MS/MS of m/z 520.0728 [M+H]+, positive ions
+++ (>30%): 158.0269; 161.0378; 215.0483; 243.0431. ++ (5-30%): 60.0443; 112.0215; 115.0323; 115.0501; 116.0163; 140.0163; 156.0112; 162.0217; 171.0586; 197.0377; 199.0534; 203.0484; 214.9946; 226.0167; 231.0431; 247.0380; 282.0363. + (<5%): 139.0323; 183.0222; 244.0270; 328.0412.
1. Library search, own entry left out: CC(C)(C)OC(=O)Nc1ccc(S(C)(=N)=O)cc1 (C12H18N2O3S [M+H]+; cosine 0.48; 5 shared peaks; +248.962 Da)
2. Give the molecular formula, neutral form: C16H21N7O7S3
3. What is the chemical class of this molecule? Organoheterocyclic compounds > Lactams > Beta lactams
4. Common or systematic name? Cefminox
5. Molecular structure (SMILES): COC1(NC(=O)CSCC(N)C(=O)O)C(=O)N2C(C(=O)O)=C(CSc3nnnn3C)CSC21
6. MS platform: Orbitrap ID-X
7. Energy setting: NCE 30
